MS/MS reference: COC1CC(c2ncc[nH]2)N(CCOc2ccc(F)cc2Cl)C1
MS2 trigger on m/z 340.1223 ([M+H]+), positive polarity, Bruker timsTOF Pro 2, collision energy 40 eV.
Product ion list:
+++ 30-100%: 240.0589 272.0857 94.0657 | ++ 5-30%: 96.0815 127.0995 | + 0-5%: 173.0175 80.0499 99.0682
